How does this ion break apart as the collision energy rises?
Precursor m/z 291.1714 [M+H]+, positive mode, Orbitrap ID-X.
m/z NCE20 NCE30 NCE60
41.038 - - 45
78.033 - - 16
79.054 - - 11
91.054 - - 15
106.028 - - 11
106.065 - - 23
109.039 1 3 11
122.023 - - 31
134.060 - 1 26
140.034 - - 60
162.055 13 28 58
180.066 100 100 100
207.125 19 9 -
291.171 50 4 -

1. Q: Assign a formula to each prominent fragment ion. 162.055 C9H8NO2+, 134.060 C8H8NO+, 122.023 C6H4NO2+, 109.039 C5H5N2O+, 106.065 C7H8N+, 106.028 C6H4NO+, 79.054 C6H7+, 78.033 C5H4N+
2. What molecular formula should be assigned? C16H22N2O3
3. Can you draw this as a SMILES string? CC1CN(C(=O)c2cccn(C3CC3)c2=O)C(C)C(C)O1
